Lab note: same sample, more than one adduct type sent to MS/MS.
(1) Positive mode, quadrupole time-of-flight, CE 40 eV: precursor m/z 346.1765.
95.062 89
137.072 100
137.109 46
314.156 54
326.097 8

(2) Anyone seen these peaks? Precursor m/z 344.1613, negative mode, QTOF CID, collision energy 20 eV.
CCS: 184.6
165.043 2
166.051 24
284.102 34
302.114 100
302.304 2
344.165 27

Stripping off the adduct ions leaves 345.1692 from 346.1765 as [M+H]+; 345.1686 from 344.1613 as [M-H]-.
formula: C18H23N3O4
fragments: from the [M-H]- precursor, 302.114 C15H16N3O4-, 284.102 C15H14N3O3-, 166.051 C8H8NO3-
smiles: CC(C)Oc1c(NC(=O)CCc2cnn(C)c2)cccc1C(=O)OC
